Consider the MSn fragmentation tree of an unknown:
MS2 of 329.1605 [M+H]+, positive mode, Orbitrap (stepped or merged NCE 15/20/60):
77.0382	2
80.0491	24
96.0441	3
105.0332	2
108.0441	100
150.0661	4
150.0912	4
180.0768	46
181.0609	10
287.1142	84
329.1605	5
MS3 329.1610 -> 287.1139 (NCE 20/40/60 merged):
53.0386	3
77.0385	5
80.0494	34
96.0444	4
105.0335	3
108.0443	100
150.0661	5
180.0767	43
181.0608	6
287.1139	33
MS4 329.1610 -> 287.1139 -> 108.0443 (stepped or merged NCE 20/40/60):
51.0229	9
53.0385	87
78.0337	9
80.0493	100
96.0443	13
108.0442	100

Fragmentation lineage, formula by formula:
C17H21N4O3+ -(C3H6)-> C14H15N4O3+ -(C8H9N3O2)-> C6H6NO+
Neutral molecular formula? C17H20N4O3. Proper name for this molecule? N-{[2-(propan-2-yloxy)pyridin-3-yl]methyl}-5H,7H,8H-pyrano[4,3-c]pyridazine-3-carboxamide. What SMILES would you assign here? CC(C)Oc1ncccc1CNC(=O)c1cc2c(nn1)CCOC2.
